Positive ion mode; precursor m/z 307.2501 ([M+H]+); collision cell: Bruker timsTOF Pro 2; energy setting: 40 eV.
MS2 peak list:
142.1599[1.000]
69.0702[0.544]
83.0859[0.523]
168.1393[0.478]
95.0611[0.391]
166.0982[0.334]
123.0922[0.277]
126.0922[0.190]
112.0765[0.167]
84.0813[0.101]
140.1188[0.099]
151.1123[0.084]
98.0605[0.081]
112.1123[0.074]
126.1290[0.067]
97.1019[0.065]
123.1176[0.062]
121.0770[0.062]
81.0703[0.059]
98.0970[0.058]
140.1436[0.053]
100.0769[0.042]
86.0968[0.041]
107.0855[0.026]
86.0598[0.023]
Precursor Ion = C17H31N4O+
Fragments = 168.1393 C10H18NO+, 142.1599 C9H20N+, 95.0611 C5H7N2+, 83.0859 C6H11+, 69.0702 C5H9+
Formula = C17H30N4O
Rdbe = 5
Smiles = Cc1[nH]ncc1CCCNC(=O)N1CCCC1CC(C)(C)C
